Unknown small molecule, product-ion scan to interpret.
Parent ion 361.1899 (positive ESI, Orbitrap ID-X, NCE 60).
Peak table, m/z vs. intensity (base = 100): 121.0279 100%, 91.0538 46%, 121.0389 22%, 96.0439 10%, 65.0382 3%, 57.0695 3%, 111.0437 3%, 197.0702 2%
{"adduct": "[M+H]+", "formula": "C23H24N2O2", "smiles": "CC(C)COc1ccc(C(=O)N(Cc2ccccc2)c2ccccn2)cc1", "name": "N-benzyl-4-(2-methylpropoxy)-N-(pyridin-2-yl)benzamide"}
